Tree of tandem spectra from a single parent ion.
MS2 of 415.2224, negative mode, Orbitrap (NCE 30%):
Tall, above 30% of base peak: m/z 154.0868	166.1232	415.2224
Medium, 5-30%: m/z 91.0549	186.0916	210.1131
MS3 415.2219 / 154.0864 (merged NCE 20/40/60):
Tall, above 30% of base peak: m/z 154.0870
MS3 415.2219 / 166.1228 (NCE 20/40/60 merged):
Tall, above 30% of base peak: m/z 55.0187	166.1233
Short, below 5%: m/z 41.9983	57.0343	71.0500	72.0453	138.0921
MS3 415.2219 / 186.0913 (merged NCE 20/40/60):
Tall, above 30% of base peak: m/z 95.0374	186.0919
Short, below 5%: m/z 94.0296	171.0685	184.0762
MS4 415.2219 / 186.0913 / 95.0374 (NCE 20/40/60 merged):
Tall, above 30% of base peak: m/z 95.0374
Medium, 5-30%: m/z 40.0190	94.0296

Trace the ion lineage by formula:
C23H31N2O5-, minus C15H19NO3 gives C8H12NO2-
C23H31N2O5-, minus C13H15NO4 gives C10H16NO-
C23H31N2O5-, minus C11H19NO4 gives C12H12NO-, minus C7H7 gives C5H5NO-
- Which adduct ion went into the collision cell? [M-H]-
- Identify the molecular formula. C23H32N2O5
- Structure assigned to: Ramipril (Altace)
- Predicted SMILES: CCOC(=O)C(CCc1ccccc1)NC(C)C(=O)N1C(C(=O)O)CC2CCCC21
